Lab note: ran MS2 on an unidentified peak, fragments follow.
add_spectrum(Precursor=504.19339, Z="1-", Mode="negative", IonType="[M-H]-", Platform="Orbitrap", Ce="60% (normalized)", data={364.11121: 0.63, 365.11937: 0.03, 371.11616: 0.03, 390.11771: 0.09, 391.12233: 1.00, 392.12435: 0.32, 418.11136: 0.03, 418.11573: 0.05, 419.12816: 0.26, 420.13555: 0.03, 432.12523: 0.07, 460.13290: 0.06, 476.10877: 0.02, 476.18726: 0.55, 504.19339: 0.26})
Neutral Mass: 505.2026
Precursor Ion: C29H23FN7O-
Fragments: 460.13290 C26H15FN7O-; 390.11771 C24H13FN5-
Formula: C29H24FN7O
Rdbe: 21
Class: Organoheterocyclic compounds > Pyridines and derivatives > Phenylpyridines
Groups: amide; benzene ring; pyridine; imidazole; pyrazole; aryl fluoride
Smiles: CC(C)CC(=O)Nc1cncc(-c2ccc3[nH]nc(-c4nc5c(-c6cccc(F)c6)cncc5[nH]4)c3c2)c1
Name: Adavivint
